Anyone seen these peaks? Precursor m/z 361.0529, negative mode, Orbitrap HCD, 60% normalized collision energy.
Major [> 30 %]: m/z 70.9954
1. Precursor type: [M+Cl]-
2. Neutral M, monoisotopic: 326.0837
3. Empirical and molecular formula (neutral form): C16H14N4O2S
4. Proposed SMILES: Cc1nnsc1C(=O)NCc1cccc(Oc2ccccn2)c1
